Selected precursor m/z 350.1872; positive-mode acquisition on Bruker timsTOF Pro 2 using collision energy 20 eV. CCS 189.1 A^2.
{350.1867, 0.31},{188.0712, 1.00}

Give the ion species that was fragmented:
[M+H]+
Monoisotopic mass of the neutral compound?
349.1790
Elemental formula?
C21H23N3O2
Note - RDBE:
12
Write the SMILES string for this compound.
O=C(c1ccc(N2CCCC2=O)cc1)N1CCC(c2ccccn2)CC1
